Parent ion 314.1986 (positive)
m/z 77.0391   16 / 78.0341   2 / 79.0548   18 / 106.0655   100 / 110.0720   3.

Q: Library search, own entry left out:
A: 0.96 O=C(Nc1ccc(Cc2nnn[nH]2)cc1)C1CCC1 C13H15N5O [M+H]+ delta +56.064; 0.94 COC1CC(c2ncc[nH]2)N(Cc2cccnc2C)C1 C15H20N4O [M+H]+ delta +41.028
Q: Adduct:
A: [M+H]+
Q: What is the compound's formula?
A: C17H23N5O
Q: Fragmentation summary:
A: 110.0720 C5H8N3+; 106.0655 C7H8N+; 77.0391 C6H5+
Q: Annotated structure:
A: COC1CC(c2nnc3n2CCC3)N(Cc2cccnc2C)C1
Q: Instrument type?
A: Bruker timsTOF Pro 2
Q: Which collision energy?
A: 60 eV
Q: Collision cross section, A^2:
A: 168.8
